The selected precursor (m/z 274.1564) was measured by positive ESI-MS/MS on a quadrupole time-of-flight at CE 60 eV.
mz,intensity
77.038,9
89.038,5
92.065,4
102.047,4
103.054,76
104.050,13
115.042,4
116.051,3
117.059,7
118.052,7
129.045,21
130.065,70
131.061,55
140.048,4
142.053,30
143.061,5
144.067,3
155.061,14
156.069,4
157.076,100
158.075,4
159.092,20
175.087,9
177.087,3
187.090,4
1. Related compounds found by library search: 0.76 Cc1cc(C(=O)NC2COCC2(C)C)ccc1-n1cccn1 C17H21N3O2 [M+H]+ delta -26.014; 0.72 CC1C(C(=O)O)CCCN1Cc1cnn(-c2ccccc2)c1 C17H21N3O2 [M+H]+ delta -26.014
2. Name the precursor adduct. [M+H]+
3. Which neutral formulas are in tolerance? C13H24NO3P (-0.9 ppm), C15H19N3O2 (+5.1 ppm), C12H23ClF3N (+7.4 ppm), C10H19F4N3O (+9.9 ppm); 15 CHNOPSFCl formulas within 10 ppm
4. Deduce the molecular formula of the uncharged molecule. C15H19N3O2
5. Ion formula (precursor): C15H20N3O2+
6. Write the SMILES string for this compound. CC(C)NC(=O)Cn1cc2c(c(C#N)c1=O)CCCC2
